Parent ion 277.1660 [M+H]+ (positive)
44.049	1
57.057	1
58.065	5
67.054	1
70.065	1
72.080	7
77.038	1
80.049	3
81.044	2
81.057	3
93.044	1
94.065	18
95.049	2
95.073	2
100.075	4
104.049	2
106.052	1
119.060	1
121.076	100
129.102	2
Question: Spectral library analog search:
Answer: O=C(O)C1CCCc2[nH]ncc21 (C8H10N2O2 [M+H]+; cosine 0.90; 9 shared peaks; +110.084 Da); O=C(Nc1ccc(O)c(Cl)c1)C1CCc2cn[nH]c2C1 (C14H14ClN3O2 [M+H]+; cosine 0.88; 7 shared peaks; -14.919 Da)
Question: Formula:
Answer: C14H20N4O2
Question: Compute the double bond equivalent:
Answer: 7
Question: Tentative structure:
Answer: CC1CN(C(=O)C2CCCc3[nH]ncc32)CC(=O)N1C
Question: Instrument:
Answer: Orbitrap ID-X
Question: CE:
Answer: 60% (normalized)
